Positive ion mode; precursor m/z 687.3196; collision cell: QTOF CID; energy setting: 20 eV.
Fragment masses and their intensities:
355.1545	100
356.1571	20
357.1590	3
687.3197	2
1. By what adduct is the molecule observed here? [2M+Na]+
2. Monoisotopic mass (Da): 332.1649
3. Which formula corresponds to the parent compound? C17H21FN4O2
4. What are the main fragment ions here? 355.1545 C17H21FN4NaO2+
